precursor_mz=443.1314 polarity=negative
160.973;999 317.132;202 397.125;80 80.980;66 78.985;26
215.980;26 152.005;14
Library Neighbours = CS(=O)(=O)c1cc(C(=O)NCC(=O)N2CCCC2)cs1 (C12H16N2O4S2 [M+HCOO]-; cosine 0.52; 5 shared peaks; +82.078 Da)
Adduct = [M+HCOO]-
Neutral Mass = 398.1334
Candidate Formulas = C18H26N2O4S2 (-0.5 ppm), C13H24ClFN6O3S (+7.2 ppm), C11H26ClF3N6S2 (+7.8 ppm); 160 CHNOPSFCl formulas within 10 ppm
Formula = C18H26N2O4S2
Precursor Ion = C19H27N2O6S2-
Fragments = 397.125 C18H25N2O4S2-; 317.132 C17H21N2O2S-; 160.973 C5H5O2S2-
Name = N-[(5-methanesulfonylthiophen-2-yl)methyl]-1-(oxan-4-yl)-2-azaspiro[3.3]heptane-2-carboxamide
Smiles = CS(=O)(=O)c1ccc(CNC(=O)N2CC3(CCC3)C2C2CCOCC2)s1
Instrument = Bruker timsTOF Pro 2
Collision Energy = 40 eV
Ccs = 204.6
